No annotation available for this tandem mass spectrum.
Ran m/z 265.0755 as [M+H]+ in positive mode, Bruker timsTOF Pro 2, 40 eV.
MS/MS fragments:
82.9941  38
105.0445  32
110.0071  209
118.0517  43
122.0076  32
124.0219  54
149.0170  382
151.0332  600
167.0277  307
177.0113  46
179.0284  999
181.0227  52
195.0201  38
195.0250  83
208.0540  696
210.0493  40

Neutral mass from [M+H]+: 265.0755 - 1.0073 = 264.0682 Da.
At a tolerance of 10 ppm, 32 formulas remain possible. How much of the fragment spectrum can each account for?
C11H12N4O2S +0.5 ppm, 96%
C8H10F2N4O4 +4.6 ppm, 88%
C6H12F4N4OS +5.4 ppm, 91%
C13H13ClN2O2 +6.3 ppm, 85%
The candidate C11H12N4O2S wins on explained fragment intensity; error +0.5 ppm, RDBE 8.
Explained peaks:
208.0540 C9H10N3OS+, loss of C2H3NO
179.0284 C8H7N2OS+, loss of C3H6N2O
177.0113 C8H5N2OS+, loss of C3H8N2O
151.0332 C7H7N2S+, loss of C4H6N2O2
149.0170 C7H5N2S+, loss of C4H8N2O2
Putative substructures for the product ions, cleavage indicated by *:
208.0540 *N(C)C(=O)c1cnc2snc(C)c2c1
179.0284 *C(=O)c1cnc2snc(C)c2c1
177.0113 *C(=O)c1cnc2snc(C)c2c1
151.0332 *c1cnc2snc(C)c2c1
Pretty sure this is 1,3-dimethyl-1-{3-methyl-[1,2]thiazolo[5,4-b]pyridine-5-carbonyl}urea, C11H12N4O2S, SMILES CNC(=O)N(C)C(=O)c1cnc2snc(C)c2c1.
